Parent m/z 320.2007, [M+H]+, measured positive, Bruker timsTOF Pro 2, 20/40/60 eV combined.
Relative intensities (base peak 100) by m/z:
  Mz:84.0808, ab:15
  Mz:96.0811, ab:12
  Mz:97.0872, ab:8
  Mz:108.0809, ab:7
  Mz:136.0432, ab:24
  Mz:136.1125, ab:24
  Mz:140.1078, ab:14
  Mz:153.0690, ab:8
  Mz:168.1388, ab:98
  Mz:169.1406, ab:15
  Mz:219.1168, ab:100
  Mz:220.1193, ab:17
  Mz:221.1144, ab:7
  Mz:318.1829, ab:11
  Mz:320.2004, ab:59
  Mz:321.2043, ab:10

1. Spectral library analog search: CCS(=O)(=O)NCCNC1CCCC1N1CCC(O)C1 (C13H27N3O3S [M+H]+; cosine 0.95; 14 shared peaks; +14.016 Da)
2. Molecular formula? C14H29N3O3S
3. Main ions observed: 219.1168 C9H19N2O2S+, 168.1388 C10H18NO+, 153.0690 C4H13N2O2S+, 140.1078 C8H14NO+, 136.1125 C9H14N+, 136.0432 C4H10NO2S+, 96.0811 C6H10N+, 84.0808 C5H10N+
4. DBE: 2
5. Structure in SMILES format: N1(C2CCCC2NCCNS(=O)(=O)CC)CCC(OC)C1
